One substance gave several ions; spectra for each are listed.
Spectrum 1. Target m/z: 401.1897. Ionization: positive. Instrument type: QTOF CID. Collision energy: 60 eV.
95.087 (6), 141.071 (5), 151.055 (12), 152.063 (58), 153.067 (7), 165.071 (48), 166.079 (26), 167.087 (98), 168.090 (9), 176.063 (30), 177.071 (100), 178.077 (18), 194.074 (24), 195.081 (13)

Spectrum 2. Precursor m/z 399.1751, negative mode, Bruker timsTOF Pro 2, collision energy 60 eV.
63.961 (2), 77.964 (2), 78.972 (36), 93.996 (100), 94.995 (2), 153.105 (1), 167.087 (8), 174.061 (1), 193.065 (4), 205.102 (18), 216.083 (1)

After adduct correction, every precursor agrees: 400.1824 from 401.1897 as [M+H]+, 400.1824 from 399.1751 as [M-H]-.
- Which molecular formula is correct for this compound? C22H28N2O3S
- Assign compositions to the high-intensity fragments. from the [M+H]+ precursor, 177.071 C14H9+; 176.063 C14H8+; 167.087 C13H11+; 165.071 C13H9+; 152.063 C12H8+
- Give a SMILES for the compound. CS(=O)(=O)NC1CCCCC1CNC(=O)C1CC1c1ccc2ccccc2c1
